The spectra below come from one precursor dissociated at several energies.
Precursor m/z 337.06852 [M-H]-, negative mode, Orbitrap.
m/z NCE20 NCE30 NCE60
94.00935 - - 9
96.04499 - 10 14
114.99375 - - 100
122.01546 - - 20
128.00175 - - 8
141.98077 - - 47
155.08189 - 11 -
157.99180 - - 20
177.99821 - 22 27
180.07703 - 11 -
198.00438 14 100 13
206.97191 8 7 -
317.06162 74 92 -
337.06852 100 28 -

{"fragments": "317.06162 C12H12ClF2N4O2-; 198.00438 C5H4ClF3N3-; 177.99821 C5H3ClF2N3-; 155.08189 C7H11N2O2-; 141.98077 C4HClN3O-; 96.04499 C5H6NO-", "formula": "C12H14ClF3N4O2", "smiles": "O=C(CC1CCCC(=O)N1)Nc1nn(CC(F)(F)F)cc1Cl"}
